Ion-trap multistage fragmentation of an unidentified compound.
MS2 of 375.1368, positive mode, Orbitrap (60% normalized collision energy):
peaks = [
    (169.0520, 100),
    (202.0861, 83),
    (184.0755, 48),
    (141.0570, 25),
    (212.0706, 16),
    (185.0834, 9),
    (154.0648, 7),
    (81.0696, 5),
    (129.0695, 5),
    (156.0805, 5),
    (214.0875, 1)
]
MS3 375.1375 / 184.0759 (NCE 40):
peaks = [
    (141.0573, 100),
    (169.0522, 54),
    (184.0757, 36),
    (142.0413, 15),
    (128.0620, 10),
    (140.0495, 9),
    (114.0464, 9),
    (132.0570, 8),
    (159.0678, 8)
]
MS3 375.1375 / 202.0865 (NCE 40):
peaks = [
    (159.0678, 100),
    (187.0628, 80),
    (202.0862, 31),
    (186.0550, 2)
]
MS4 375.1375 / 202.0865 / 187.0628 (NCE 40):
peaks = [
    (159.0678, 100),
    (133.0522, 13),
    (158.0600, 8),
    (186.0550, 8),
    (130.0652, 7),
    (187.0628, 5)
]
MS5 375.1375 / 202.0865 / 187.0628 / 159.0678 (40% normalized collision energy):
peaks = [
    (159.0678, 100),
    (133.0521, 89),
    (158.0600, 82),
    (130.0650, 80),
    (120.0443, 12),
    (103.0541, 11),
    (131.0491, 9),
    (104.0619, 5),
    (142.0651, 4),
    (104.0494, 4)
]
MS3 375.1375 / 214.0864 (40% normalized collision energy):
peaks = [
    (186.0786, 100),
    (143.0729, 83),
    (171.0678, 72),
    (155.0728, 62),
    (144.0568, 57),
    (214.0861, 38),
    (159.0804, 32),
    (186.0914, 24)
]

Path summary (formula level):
C19H23N2O4S+, minus C7H13NO3S gives C12H10NO+
C19H23N2O4S+, minus C6H11NO2S gives C13H12NO2+
Adduct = [M+H]+
Formula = C19H22N2O4S
Smiles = COc1ccc(-c2cncc(C(=O)NCC3CCS(=O)(=O)CC3)c2)cc1
